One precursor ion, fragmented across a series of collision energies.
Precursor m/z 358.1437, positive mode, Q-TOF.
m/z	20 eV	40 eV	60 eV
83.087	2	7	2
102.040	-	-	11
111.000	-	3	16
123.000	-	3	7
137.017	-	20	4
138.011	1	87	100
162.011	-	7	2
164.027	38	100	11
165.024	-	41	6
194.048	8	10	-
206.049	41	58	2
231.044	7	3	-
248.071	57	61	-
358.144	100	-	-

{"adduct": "[M+H]+", "fragments": "248.071 C11H11ClN5+, 206.049 C10H9ClN3+, 194.048 C9H9ClN3+, 111.000 C6H4Cl+", "formula": "C18H20ClN5O", "smiles": "c1cc(Cl)ccc1-c1nnn(Cc2noc(C3CCCCC3)n2)c1C", "name": "3-{[4-(4-chlorophenyl)-5-methyl-1H-1,2,3-triazol-1-yl]methyl}-5-cyclohexyl-1,2,4-oxadiazole"}
